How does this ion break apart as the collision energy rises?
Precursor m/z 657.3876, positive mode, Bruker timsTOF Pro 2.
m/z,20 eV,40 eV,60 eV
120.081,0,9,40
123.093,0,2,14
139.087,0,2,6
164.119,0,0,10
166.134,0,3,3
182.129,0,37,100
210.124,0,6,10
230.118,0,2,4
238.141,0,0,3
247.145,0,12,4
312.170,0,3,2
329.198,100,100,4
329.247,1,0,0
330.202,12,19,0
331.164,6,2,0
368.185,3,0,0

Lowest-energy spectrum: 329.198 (C18H25N4O2+) on top. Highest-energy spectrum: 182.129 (C9H16N3O+) on top.
So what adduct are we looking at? [2M+H]+. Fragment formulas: 329.198 C18H25N4O2+; 247.145 C14H19N2O2+; 182.129 C9H16N3O+; 164.119 C9H14N3+; 123.093 C7H11N2+; 120.081 C8H10N+. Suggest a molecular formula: C18H24N4O2. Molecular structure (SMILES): c1(C2(C)CN(C(=O)C(N)Cc3ccccc3)CCO2)cnn(C)c1.
